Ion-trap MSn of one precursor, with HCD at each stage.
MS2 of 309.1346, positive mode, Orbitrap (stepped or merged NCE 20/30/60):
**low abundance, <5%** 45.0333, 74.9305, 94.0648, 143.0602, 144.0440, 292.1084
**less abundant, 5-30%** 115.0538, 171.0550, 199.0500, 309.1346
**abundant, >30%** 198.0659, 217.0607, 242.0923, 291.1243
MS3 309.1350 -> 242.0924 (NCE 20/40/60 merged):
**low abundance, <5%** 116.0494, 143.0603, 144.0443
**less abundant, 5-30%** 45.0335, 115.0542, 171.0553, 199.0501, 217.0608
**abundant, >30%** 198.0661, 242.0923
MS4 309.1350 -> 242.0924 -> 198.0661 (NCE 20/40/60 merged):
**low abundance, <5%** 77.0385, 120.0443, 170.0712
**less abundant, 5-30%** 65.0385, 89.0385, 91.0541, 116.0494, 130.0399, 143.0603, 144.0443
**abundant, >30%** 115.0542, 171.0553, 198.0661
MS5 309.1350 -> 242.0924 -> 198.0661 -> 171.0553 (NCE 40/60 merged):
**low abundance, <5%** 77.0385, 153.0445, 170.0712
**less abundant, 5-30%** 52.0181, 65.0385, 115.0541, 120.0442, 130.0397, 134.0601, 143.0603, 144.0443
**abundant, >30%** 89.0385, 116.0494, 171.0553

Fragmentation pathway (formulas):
C17H17N4O2+ -(C4H5N)-> C13H12N3O2+ -(C2H4O)-> C11H8N3O+ -(CHN)-> C10H7N2O+
ADDUCT	[M+H]+
FORMULA	C17H16N4O2
SMILES	O=C(NCCn1cccc1)c1[nH]nc2c1COc1ccccc1-2
